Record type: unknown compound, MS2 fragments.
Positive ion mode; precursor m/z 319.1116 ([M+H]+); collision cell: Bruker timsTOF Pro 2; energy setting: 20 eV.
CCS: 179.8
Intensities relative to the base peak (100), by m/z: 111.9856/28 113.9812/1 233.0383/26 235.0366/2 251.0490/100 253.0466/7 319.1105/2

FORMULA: C16H18N2O3S
SMILES: COc1ccc(NC(=O)c2cscn2)cc1OC1CCCC1
